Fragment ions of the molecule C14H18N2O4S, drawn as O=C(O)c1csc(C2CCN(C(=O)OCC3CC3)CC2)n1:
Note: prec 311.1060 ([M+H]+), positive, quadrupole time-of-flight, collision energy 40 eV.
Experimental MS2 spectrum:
221.039 <100> | 239.049 <34> | 165.048 <17> | 196.043 <17> | 121.076 <14> | 178.032 <13> | 195.060 <11> | 167.029 <7> | 167.065 <6> | 131.061 <6> | 132.069 <6> | 193.044 <6>
CCS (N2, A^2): 163.8
